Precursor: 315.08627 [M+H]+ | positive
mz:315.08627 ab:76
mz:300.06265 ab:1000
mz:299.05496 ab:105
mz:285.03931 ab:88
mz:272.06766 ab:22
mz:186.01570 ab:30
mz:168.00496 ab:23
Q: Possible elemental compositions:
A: C17H14O6 (-0.1 ppm), C15H16F2O3S (+0.5 ppm), C10H14N6O4S (-2.3 ppm), C10H20ClN2O5P (-2.7 ppm), C9H17F2N4O2PS (+3.8 ppm); 36 CHNOPSFCl formulas within 5 ppm
Q: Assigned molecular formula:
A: C17H14O6
Q: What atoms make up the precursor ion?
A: C17H15O6+
Q: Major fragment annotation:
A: 300.06265 C16H12O6+; 299.05496 C16H11O6+; 285.03931 C15H9O6+
Q: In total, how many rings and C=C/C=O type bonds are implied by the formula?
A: 11
Q: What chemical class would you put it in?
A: Phenylpropanoids and polyketides > Isoflavonoids
Q: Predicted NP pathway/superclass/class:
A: Shikimates and Phenylpropanoids; Isoflavonoids; Isoflavones
Q: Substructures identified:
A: phenol, methoxy, benzene ring
Q: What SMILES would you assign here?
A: COc1ccc(-c2coc3cc(O)c(OC)c(O)c3c2=O)cc1
Q: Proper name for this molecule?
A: Irisolidone
Q: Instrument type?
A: Orbitrap ID-X
Q: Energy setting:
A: NCE 45%
